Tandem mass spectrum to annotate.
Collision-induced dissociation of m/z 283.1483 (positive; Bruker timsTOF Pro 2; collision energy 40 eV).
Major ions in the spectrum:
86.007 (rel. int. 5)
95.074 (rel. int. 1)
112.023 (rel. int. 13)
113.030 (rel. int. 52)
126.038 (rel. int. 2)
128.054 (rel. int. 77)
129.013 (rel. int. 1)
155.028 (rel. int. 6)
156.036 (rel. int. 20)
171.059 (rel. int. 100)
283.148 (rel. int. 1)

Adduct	[M+H]+
Neutral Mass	282.1402
Formula	C14H22N2O2S
Rdbe	5
Smiles	CCC1(NC(=O)c2cnc(C(C)C)s2)CCOCC1
